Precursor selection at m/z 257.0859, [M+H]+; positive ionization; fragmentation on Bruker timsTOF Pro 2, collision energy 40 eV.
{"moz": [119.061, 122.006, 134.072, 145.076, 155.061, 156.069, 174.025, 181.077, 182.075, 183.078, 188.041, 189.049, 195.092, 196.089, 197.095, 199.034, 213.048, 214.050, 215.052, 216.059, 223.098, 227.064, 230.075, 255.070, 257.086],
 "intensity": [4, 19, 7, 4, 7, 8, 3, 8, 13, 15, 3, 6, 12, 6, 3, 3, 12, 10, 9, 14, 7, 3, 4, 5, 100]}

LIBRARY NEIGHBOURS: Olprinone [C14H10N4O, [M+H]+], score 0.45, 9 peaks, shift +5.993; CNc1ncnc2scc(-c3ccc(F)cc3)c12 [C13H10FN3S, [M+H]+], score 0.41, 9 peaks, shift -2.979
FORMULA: C13H12N4S
FRAGMENTS: 230.075 C12H12N3S+; 216.059 C11H10N3S+; 215.052 C11H9N3S+; 213.048 C12H9N2S+; 199.034 C11H7N2S+; 134.072 C7H8N3+; 122.006 C6H4NS+
SMILES: Cc1nnc(SCc2ccncc2)c(C#N)c1C
